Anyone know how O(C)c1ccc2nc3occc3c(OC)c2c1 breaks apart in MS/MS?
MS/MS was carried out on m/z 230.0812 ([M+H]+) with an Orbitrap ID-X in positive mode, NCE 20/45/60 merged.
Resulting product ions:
129.0572 (5), 130.0651 (2), 144.0443 (3), 158.0600 (5), 172.0394 (4), 185.0473 (15), 186.0551 (17), 187.0629 (6), 200.0343 (7), 214.0500 (38), 215.0579 (20), 230.0813 (100)
